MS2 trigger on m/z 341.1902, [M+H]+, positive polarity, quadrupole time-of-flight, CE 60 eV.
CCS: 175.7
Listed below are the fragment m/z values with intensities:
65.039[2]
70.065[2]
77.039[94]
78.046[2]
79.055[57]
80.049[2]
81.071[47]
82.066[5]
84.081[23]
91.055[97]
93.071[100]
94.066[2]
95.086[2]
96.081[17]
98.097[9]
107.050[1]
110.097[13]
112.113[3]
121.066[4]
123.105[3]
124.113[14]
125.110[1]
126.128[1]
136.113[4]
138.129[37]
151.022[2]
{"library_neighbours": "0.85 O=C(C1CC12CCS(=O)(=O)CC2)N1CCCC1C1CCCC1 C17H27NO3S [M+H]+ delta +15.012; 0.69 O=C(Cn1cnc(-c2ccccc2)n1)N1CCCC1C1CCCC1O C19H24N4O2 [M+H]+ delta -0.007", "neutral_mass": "340.1821", "formula": "C17H28N2O3S", "groups": "amide; sulfone; tertiary amine; piperidine", "smiles": "O=C(NCC1CCCCN1C1CC1)C1CC12CCS(=O)(=O)CC2"}
